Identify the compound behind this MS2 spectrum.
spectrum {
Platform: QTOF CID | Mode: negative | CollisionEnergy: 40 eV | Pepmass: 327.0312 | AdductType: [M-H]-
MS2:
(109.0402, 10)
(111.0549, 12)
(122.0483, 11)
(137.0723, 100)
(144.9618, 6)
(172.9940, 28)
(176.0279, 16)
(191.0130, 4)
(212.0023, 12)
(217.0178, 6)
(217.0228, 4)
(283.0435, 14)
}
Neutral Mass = 328.0381
Precursor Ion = C14H13Cl2N2O3-
Formula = C14H14Cl2N2O3
Groups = carboxylic acid, tertiary amine, benzene ring, aryl chloride
Smiles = CC(c1ccc(Cl)c(Cl)c1)N(C)Cc1nc(C(=O)O)co1
